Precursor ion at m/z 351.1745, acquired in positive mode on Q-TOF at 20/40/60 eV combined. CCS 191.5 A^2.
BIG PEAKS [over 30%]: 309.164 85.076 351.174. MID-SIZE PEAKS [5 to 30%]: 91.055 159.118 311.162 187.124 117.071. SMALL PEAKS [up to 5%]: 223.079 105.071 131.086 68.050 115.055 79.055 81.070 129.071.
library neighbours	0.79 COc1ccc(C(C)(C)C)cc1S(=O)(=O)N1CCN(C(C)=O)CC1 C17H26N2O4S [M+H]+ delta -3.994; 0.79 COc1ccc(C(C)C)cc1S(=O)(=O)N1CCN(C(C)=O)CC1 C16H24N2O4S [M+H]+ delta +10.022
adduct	[M+H]+
neutral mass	350.1664
formula	C18H26N2O3S
precursor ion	C18H27N2O3S+
diagnostic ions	91.055 = benzyl/tropylium
smiles	CC(=O)N1CCN(S(=O)(=O)c2ccc(C3CCCCC3)cc2)CC1
name	1-[4-(4-cyclohexylbenzenesulfonyl)piperazin-1-yl]ethan-1-one
